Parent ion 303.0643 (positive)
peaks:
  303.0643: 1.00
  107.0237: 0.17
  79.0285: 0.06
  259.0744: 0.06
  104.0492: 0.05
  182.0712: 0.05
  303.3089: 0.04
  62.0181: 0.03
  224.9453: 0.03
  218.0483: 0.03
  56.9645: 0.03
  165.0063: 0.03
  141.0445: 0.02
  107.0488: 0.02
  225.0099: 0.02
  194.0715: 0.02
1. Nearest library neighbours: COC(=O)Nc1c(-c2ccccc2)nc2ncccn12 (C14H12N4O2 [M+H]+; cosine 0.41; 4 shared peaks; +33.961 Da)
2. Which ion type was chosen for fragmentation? [M+H]+
3. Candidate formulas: C14H11ClN4O2 (-0.1 ppm), C8H12F2N2O8 (+2.8 ppm), C9H14ClF3N4S (-3.2 ppm), C12H15O7P (+4.9 ppm); 33 CHNOPSFCl formulas within 5 ppm
4. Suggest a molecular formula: C14H11ClN4O2
5. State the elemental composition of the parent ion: C14H12ClN4O2+
6. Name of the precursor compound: 6-chloro-1,3-dimethyl-7-phenyl-2,4(1H,3H)-pteridinedione
7. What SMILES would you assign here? Cn1c(=O)c2nc(Cl)c(-c3ccccc3)nc2n(C)c1=O
8. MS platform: Orbitrap ID-X, MSn scans merged into one pseudo-MS2
9. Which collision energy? NCE 20/30/40/60 merged
